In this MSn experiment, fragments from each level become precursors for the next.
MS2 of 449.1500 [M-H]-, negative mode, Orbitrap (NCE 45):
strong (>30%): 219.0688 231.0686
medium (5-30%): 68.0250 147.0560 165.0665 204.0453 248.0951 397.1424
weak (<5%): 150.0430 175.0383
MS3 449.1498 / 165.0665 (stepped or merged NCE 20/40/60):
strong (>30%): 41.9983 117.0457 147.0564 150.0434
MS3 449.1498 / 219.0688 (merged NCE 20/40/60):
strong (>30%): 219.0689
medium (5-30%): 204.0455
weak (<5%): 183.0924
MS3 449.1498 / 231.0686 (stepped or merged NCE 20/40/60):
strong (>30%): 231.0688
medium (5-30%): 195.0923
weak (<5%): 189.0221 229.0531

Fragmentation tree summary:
C23H22ClN6O2-, minus C11H10N4O2 gives C12H12ClN2-
C23H22ClN6O2-, minus C10H10N4O2 gives C13H12ClN2-
What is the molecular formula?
C23H23ClN6O2
Any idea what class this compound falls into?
Azoles / Triazoles
What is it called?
Nemorexant
Resolved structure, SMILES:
COc1ccc(-n2nccn2)c(C(=O)N2CCCC2(C)c2nc3c(C)c(Cl)ccc3[nH]2)c1
